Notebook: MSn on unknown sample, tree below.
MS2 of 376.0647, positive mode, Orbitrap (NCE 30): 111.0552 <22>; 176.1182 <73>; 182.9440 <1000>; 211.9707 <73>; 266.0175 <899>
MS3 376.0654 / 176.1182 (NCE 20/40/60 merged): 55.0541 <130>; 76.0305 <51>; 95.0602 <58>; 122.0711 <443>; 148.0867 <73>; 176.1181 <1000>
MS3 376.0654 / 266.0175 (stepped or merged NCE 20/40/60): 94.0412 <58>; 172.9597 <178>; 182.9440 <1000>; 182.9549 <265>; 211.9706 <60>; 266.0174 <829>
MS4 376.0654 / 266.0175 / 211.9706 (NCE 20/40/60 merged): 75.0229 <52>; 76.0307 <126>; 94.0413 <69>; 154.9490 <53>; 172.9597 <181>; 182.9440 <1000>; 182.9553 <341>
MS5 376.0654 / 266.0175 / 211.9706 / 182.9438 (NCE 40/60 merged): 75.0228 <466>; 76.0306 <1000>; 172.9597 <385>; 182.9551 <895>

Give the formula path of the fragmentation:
C17H19BrN3O2+, minus C7H5BrO2 gives C10H14N3+
C17H19BrN3O2+, minus C5H6N2O gives C12H13BrNO+, minus C4H6 gives C8H7BrNO+, minus CH3N gives C7H4BrO+
ADDUCT: [M+H]+
FORMULA: C17H18BrN3O2
SMILES: Cc1ccc(OCC2CCN(C(=O)c3cccc(Br)c3)C2)nn1
